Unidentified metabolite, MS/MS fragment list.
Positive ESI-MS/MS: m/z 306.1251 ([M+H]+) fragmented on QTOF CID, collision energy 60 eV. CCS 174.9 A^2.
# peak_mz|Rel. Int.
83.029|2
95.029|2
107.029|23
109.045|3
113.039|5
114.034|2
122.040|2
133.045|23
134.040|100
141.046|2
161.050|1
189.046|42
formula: C15H16FN3O3
smiles: O=C(NC1CC(O)C(O)C1)c1cc(-c2ccccc2F)n[nH]1
name: N-[(1R,3R,4S)-3,4-dihydroxycyclopentyl]-3-(2-fluorophenyl)-1H-pyrazole-5-carboxamide
